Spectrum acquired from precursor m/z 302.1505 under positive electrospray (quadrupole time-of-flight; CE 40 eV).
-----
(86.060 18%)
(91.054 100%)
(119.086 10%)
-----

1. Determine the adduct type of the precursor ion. [M+H]+
2. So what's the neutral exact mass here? 301.1426
3. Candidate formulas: C16H19N3O3 (+1.9 ppm), C12H23F3NO2P (+4.6 ppm), C14H16FN7 (-6.3 ppm), C9H24FN5OS2 (+8.6 ppm); 30 CHNOPSFCl formulas within 10 ppm
4. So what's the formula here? C16H19N3O3
5. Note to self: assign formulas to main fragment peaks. 119.086 C9H11+, 91.054 C7H7+, 86.060 C4H8NO+
6. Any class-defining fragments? 91.054 = benzyl/tropylium
7. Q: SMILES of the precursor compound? CCC(C(=O)N1CCOCC1c1ncon1)c1ccccc1
8. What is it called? 1-[3-(1,2,4-oxadiazol-3-yl)morpholin-4-yl]-2-phenylbutan-1-one
